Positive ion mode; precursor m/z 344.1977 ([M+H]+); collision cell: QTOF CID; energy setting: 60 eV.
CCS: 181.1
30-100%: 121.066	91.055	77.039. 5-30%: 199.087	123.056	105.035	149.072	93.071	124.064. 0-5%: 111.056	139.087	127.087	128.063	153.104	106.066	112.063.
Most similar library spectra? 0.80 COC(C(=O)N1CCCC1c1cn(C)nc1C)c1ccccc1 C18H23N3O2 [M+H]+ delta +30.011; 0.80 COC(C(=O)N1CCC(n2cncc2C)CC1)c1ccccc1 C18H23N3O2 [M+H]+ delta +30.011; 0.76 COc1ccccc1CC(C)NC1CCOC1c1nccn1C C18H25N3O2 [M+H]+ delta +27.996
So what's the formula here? C19H25N3O3
Major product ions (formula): 121.066 C8H9O+, 91.055 C7H7+, 77.039 C6H5+
Class-specific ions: 91.055 = benzyl/tropylium; 77.039 = phenyl
Functional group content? amide, methoxy, benzene ring, pyrrolidine, pyrazole
Predicted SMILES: COc1c(C2CCCN2C(=O)C(OC)c2ccccc2)c(C)nn1C
Structure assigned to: 2-methoxy-1-[2-(5-methoxy-1,3-dimethyl-1H-pyrazol-4-yl)pyrrolidin-1-yl]-2-phenylethan-1-one
